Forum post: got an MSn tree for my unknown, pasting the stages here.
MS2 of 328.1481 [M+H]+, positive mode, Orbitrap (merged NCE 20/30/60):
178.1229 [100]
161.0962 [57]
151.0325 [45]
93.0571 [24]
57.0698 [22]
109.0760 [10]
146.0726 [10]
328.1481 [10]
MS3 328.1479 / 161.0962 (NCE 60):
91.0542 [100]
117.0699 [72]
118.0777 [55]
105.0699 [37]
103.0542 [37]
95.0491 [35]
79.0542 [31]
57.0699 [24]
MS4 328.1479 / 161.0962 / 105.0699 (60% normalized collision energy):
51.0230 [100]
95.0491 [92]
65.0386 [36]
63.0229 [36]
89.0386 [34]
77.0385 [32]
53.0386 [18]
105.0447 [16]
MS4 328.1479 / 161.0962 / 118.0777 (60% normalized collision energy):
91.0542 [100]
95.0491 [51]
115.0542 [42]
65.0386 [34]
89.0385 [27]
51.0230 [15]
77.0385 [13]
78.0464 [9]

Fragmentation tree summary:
C18H22N3OS+, minus C7H9N3S gives C11H13O+, minus C3H4O gives C8H9+
C18H22N3OS+, minus C7H9N3S gives C11H13O+, minus C2H3O gives C9H10+
1. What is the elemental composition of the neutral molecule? C18H21N3OS
2. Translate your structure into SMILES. CC(C)(C)c1ccc(C(=O)NC(=S)Nc2ccc(N)cc2)cc1
3. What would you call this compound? Tenovin-3
